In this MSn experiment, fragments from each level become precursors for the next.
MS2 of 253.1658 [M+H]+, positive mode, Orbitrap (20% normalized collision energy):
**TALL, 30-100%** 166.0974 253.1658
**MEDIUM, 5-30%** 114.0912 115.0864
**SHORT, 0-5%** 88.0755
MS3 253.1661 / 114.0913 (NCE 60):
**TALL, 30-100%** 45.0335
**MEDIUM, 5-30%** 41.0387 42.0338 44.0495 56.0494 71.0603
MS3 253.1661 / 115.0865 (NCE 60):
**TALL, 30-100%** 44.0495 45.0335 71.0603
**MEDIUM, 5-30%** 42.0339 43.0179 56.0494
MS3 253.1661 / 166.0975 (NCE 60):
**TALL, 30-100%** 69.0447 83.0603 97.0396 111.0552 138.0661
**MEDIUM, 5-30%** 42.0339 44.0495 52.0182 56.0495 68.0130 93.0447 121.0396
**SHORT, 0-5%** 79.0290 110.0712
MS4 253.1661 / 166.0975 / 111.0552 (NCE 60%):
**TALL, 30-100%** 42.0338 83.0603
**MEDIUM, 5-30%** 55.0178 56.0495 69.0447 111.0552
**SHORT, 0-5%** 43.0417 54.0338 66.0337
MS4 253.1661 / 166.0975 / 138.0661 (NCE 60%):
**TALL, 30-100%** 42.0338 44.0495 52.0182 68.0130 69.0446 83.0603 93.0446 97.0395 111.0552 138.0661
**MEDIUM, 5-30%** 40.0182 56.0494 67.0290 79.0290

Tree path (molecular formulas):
C12H21N4O2+, minus C6H9N3O gives C6H12NO+
C12H21N4O2+, minus C7H10N2O gives C5H11N2O+
C12H21N4O2+, minus C4H9NO gives C8H12N3O+, minus C3H5N gives C5H7N2O+
C12H21N4O2+, minus C4H9NO gives C8H12N3O+, minus C2H4 gives C6H8N3O+
Question: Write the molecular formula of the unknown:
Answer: C12H20N4O2
Question: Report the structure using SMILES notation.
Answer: CCn1ccnc(N2CCN(CCO)CC2)c1=O
